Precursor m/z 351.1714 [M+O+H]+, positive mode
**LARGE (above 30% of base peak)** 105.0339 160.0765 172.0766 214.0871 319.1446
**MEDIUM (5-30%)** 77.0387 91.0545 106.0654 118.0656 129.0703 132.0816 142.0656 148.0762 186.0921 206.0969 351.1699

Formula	C15H24F2N2O4
Fragments	319.1446 C14H21F2N2O4+; 214.0871 C10H13FNO3+; 186.0921 C9H13FNO2+; 172.0766 C8H11FNO2+; 160.0765 C7H11FNO2+; 132.0816 C6H11FNO+; 118.0656 C8H8N+; 106.0654 C7H8N+
Name	2-{1-[2,2-difluoro-2-(1-hydroxycyclopentyl)acetyl]-3-hydroxypiperidin-3-yl}-N-methylacetamide
Smiles	CNC(=O)CC1(O)CCCN(C(=O)C(F)(F)C2(O)CCCC2)C1
Instrument	Bruker timsTOF Pro 2
Collision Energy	stepped 20/40/60 eV
Ccs	192.5
